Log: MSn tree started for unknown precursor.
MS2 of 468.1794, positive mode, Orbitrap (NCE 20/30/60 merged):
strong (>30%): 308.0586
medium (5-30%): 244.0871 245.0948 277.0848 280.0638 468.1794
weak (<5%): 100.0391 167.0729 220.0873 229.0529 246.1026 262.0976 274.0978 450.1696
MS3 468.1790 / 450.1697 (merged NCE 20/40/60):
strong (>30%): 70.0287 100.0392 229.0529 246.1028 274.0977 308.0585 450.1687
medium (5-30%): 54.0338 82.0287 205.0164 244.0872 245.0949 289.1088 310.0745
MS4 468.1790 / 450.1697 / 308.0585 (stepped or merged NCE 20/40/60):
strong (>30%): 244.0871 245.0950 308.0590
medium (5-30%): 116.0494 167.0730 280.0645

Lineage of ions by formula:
C24H27ClN5O3+, minus H2O gives C24H25ClN5O2+, minus C7H14N2O gives C17H11ClN3O+
adduct	[M+H]+
formula	C24H26ClN5O3
smiles	O=C(CCCCCCNC(=O)c1cnc(N(c2ccccc2)c2ccccc2Cl)nc1)NO
name	Citarinostat
